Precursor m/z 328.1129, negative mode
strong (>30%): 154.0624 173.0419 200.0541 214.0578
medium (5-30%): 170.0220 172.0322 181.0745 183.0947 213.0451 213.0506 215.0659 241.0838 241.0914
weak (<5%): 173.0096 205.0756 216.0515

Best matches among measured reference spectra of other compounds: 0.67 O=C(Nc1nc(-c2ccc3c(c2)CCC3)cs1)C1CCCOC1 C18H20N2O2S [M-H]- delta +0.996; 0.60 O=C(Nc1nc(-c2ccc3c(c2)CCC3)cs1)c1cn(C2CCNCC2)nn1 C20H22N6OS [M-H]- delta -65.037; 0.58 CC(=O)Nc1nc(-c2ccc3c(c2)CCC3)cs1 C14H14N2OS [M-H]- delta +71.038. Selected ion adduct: [M-H]-. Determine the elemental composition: C17H19N3O2S. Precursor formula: C17H18N3O2S-. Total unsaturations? 10. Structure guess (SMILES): O=C(Nc1nc(-c2ccc3c(c2)CCC3)cs1)C1COCCN1. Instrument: Bruker timsTOF Pro 2. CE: 60 eV. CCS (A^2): 189.1.
